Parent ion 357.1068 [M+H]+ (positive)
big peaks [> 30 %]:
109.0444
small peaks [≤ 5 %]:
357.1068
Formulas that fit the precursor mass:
C19H17FN2O2S (+0.1 ppm), C12H22F5O2PS (-0.9 ppm), C9H15F3N8O2S (+1.3 ppm), C21H21ClOS (-1.8 ppm), C16H15F3N2O4 (+3.2 ppm); 56 CHNOPSFCl formulas within 5 ppm
What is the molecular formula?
C19H17FN2O2S
Give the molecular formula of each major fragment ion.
109.0444 C7H6F+
Report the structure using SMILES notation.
CCOc1ccc(-n2ccnc(SCc3ccccc3F)c2=O)cc1
MS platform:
Orbitrap ID-X
Collision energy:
NCE 30
